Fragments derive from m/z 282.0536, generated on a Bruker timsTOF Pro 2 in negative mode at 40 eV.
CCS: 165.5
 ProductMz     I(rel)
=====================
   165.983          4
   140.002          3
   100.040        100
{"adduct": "[M-H]-", "candidate_formulas": "C13H14ClNO4 (-0.9 ppm), C7H15ClN5O3P (+2.7 ppm), C11H19ClFNS2 (-8.0 ppm), C9H10ClN7O2 (+8.6 ppm); 36 CHNOPSFCl formulas within 10 ppm", "formula": "C13H14ClNO4", "precursor_ion": "C13H13ClNO4-", "smiles": "COc1ccc(Cl)cc1CC(=O)NC1(C(=O)O)CC1", "name": "1-[2-(5-chloro-2-methoxyphenyl)acetamido]cyclopropane-1-carboxylic acid"}
